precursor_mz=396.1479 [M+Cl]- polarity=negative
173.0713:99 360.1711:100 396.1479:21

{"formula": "C22H23N3O2", "smiles": "Cn1c(=O)ccc2ccc(NC(=O)NC3(C)CCCc4ccccc43)cc21", "instrument": "Orbitrap ID-X", "collision_energy": "NCE 20%"}
